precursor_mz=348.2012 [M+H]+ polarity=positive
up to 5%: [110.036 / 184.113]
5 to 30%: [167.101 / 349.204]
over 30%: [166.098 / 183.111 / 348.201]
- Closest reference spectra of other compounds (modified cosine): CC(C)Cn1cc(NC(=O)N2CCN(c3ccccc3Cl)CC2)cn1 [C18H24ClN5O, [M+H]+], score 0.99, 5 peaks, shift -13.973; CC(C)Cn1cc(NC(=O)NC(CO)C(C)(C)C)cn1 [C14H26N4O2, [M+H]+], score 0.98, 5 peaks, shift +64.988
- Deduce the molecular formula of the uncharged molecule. C15H24F3N5O
- What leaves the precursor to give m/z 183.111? C8H11N3O
- Output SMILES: n1cc(NC(=O)N2CCN(CC(F)(F)F)C(C)C2)cn1CC(C)C
- Can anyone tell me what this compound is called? 3-methyl-N-[1-(2-methylpropyl)-1H-pyrazol-4-yl]-4-(2,2,2-trifluoroethyl)piperazine-1-carboxamide
- Instrument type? Bruker timsTOF Pro 2
- CE: 20 eV
- CCS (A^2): 188.5
